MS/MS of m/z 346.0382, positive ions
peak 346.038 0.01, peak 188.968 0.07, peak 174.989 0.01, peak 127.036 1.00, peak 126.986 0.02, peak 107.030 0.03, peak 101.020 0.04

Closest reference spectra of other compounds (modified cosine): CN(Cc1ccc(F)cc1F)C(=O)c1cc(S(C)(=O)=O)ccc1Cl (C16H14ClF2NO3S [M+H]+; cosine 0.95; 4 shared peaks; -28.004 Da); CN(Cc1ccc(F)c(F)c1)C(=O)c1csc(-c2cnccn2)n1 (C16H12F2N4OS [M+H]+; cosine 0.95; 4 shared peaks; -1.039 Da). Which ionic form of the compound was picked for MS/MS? [M+H]+. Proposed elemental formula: C14H13F2NO3S2. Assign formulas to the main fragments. 188.968 C6H5O3S2+, 127.036 C7H5F2+. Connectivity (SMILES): c1(C(=O)N(C)Cc2ccc(F)c(F)c2)sccc1S(C)(=O)=O. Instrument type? Bruker timsTOF Pro 2. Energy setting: 20/40/60 eV combined. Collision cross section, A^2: 170.1.
